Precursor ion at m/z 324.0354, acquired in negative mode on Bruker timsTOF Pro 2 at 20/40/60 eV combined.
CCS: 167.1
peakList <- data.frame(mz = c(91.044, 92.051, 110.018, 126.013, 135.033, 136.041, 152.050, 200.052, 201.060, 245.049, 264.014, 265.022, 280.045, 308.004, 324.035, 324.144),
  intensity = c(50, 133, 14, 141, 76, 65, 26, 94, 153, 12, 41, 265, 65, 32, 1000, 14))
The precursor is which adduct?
[M-H]-
Monoisotopic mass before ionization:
325.0420
Determine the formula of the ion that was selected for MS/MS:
C14H11FNO5S-
Main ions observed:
308.004 C13H7FNO5S-, 280.045 C13H11FNO3S-, 265.022 C12H8FNO3S-, 264.014 C12H7FNO3S-, 136.041 C7H6NO2-, 135.033 C7H5NO2-
Based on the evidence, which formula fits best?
C14H12FNO5S
Canonical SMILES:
COc1ccc(F)cc1S(=O)(=O)Nc1ccc(C(=O)O)cc1
Record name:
4-(5-fluoro-2-methoxybenzenesulfonamido)benzoic acid
